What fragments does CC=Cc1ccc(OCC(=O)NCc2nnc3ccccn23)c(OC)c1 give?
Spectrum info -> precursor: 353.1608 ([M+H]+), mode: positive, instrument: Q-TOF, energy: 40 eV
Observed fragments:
78.034; 54
79.042; 25
117.070; 27 C9H9+
120.056; 160 C6H6N3+
132.056; 1000 C7H6N3+
133.064; 951 C9H9O+
145.066; 26 C10H9O+
147.067; 611 C7H7N4+
149.083; 48 C7H9N4+
159.043; 133 C10H7O2+
160.051; 243 C8H6N3O+
162.068; 221
164.083; 26
177.093; 24
189.077; 108 C9H9N4O+
190.084; 74 C11H12NO2+
Ion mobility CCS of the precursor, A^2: 178.7
